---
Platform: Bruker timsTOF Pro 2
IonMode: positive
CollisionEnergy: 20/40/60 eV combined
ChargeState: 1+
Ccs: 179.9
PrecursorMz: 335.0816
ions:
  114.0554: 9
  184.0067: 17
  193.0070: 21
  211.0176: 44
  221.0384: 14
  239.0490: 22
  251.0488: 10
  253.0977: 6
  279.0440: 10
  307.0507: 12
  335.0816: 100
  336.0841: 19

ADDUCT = [M+H]+
NEUTRAL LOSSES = C2H4 (ethylene) to 307.0507
FORMULA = C14H14N4O4S
SMILES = CCOC(=O)c1sc2ncn(Cc3nnc(C)o3)c(=O)c2c1C
